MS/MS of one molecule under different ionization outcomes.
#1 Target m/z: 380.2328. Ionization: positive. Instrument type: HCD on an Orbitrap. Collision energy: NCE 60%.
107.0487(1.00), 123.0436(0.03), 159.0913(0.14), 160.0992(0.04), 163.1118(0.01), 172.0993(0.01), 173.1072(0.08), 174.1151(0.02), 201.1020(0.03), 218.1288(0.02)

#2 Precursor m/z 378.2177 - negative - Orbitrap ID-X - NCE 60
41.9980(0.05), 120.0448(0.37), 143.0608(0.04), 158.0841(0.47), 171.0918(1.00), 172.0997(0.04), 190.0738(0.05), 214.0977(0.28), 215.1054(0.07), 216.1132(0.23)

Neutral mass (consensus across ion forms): 379.2255 from 380.2328 as [M+H]+; 379.2250 from 378.2177 as [M-H]-
Assigned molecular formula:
C23H29N3O2
Peak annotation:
from the [M-H]- precursor, 216.1132 C12H14N3O-; 214.0977 C12H12N3O-; 171.0918 C11H11N2-; 158.0841 C10H10N2-; 120.0448 C7H6NO-
Annotation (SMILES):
c12ccc(CCC(=O)NCc3ccc(OCCCC)cc3)cc1[nH]c(CC)n2
Record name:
N-[(4-BUTOXYPHENYL)METHYL]-3-(2-ETHYL-1H-1,3-BENZODIAZOL-5-YL)PROPANAMIDE
